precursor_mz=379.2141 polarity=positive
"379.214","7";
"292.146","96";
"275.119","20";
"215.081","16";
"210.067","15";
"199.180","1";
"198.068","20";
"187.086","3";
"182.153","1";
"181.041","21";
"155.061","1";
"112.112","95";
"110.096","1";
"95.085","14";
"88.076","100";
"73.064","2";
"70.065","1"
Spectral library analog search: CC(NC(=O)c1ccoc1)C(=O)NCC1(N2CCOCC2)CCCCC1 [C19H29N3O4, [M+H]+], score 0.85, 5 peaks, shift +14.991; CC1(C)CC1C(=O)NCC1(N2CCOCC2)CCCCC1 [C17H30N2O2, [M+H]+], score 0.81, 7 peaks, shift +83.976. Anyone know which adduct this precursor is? [M+H]+. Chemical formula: C19H27FN4O3. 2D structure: NC(=O)c1ccc(F)c(NC(=O)NCC2(N3CCOCC3)CCCCC2)c1. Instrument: Orbitrap ID-X. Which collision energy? NCE 30%.
